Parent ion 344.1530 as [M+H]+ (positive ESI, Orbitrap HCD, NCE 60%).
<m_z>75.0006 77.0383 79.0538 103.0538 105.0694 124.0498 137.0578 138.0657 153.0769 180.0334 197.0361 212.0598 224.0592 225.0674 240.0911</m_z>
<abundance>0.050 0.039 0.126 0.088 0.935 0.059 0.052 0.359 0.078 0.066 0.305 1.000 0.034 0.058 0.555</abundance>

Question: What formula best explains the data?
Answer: C17H21N5OS
Question: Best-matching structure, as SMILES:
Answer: C(CSc1nnc(-c2cn(C)nc2OC)n1CC)c1ccccc1
